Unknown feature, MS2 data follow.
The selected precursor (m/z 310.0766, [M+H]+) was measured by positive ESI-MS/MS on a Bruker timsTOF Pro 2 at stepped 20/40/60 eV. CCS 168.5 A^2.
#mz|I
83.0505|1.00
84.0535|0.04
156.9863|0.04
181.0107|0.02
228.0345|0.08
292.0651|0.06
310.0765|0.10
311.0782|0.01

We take [M+H]+, so the intact neutral weighs 310.0766 - 1.0073 = 309.0693 Da.
Exam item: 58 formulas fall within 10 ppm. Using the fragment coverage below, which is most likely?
C9H10F3N5O4 +2.7 ppm, 96%
C15H11N5OS +2.9 ppm, 96%
C14H13ClFN3O2 +4.2 ppm, 96%
C11H11N5O6 -5.2 ppm, 96%
The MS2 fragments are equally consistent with C14H13ClFN3O2 and with C11H11N5O6; C14H13ClFN3O2 is the formula (+4.2 ppm, RDBE 9).
Breaking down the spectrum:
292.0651 C14H12ClFN3O+, loss of water (H2O)
228.0345 C9H8ClFN3O+, loss of C5H6O
83.0505 C5H7O+, loss of C9H7ClFN3O
Matched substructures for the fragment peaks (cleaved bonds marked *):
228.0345 *NCc1noc(-c2ccc(Cl)cc2F)n1
83.0505 *C(=O)C1CC1C
Result: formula C14H13ClFN3O2, SMILES n1c(CNC(=O)C2CC2C)noc1-c1ccc(Cl)cc1F
